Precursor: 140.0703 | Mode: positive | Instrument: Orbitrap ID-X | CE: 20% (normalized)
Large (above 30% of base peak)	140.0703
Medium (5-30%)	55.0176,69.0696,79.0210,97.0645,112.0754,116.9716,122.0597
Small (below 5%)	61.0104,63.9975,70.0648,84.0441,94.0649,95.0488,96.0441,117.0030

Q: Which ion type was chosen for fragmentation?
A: [M+H-H2O]+
Q: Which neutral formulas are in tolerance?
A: C7H11NO3 (-1.9 ppm)
Q: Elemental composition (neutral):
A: C7H11NO3
Q: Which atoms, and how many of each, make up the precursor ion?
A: C7H10NO2+
Q: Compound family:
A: Pyrrolidines
Q: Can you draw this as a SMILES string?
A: O=C(O)CCC1CCC(=O)N1
Q: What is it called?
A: 3-(5-oxopyrrolidin-2-yl)propanoic acid
